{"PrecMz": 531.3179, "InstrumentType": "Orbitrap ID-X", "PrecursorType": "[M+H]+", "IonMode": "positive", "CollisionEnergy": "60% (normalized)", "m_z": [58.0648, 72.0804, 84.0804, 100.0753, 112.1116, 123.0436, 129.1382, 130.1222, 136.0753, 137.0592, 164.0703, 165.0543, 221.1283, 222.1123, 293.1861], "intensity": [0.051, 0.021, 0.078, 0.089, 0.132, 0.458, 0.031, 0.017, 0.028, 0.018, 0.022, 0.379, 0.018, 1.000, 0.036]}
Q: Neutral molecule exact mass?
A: 530.3104
Q: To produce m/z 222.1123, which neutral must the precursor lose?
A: C16H27N3O3
Q: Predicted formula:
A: C28H42N4O6
Q: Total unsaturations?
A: 10
Q: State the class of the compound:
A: Phenols
Q: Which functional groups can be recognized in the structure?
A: amide; phenol; primary amine; secondary amine; benzene ring
Q: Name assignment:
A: Kukoamine B
Q: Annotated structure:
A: NCCCN(CCCCNCCCNC(=O)CCc1ccc(O)c(O)c1)C(=O)CCc1ccc(O)c(O)c1
